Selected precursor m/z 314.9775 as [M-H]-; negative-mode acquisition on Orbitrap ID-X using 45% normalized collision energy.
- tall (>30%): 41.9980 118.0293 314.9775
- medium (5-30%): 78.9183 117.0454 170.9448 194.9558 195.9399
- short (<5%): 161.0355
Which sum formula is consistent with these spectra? C14H9BrN2O2. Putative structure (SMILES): O=c1[nH]c2ccccc2c(=O)n1-c1ccc(Br)cc1.
